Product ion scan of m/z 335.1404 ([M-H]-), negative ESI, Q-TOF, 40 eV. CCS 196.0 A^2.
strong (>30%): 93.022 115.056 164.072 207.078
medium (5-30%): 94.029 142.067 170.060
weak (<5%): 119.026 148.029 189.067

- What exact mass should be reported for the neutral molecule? 336.1474
- Formula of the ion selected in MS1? C20H19N2O3-
- Which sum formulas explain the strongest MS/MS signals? 207.078 C10H11N2O3-; 164.072 C9H10NO2-; 142.067 C10H8N-; 115.056 C9H7-; 93.022 C5H3NO-
- Annotate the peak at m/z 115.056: C9H7-
- Name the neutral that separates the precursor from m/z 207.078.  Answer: C10H8
- Molecular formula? C20H20N2O3
- In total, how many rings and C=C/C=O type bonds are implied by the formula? 12
- Functional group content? amide, benzene ring, pyridine
- Which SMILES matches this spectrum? O=C(NC1C2Cc3ccccc3C21)c1ccnc(OC2CCOC2)c1
